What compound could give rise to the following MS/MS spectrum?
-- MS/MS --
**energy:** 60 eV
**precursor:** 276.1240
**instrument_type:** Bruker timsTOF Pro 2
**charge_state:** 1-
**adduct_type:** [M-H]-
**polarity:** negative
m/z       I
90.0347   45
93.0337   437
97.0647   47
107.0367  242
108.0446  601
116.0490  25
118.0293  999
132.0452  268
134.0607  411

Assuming [M-H]-, what neutral mass results? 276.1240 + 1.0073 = 277.1313 Da.
Formula: C15H19NO4, -0.5 ppm, RDBE 7 (one of 16 candidates at 10 ppm).
Fragment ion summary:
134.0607 C8H8NO-, loss of C7H10O3
132.0452 C8H6NO-, loss of C7H12O3
118.0293 C7H4NO-, loss of C8H14O3
108.0446 C6H6NO-, loss of C9H12O3
97.0647 C6H9O-, loss of C9H9NO3
93.0337 C6H5O-, loss of C9H13NO3
90.0347 C6H4N-, loss of C9H14O4
Substructure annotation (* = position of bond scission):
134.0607 *N1CCOc2ccccc21
132.0452 *N1CCOc2ccccc21
93.0337 *Oc1ccccc1*
Correct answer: CC(C)(CC(=O)O)CC(=O)N1CCOc2ccccc21 with formula C15H19NO4
